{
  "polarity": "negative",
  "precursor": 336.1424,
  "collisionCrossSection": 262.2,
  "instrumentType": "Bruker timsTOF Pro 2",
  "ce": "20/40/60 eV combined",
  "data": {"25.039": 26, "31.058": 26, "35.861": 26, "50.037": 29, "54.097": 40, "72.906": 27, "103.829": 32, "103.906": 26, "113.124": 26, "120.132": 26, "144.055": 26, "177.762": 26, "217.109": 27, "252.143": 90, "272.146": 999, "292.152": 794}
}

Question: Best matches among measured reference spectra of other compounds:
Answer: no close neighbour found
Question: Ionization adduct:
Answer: [M-H]-
Question: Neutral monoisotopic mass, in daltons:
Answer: 337.1489
Question: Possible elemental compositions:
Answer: C13H19N7O4 (-0.5 ppm), C18H21F2NO3 (+2.2 ppm), C14H28NO4PS (+6.0 ppm), C16H21ClFN5 (+8.1 ppm); 39 CHNOPSFCl formulas within 10 ppm
Question: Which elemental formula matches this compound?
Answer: C18H21F2NO3
Question: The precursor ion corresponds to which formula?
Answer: C18H20F2NO3-
Question: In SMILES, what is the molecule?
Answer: O=C(C1CCC(F)(F)CC1)N1CCC(C(=O)O)(c2ccccc2)C1
